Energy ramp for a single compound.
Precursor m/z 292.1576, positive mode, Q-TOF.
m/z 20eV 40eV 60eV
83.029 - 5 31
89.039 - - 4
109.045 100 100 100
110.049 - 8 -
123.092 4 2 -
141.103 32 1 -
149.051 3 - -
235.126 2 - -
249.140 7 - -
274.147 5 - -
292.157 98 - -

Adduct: [M+H]+
Fragments: 109.045 C7H6F+
Formula: C14H18FN5O
Smiles: C1CC(CO)CCN1c1nnnn1Cc1ccccc1F
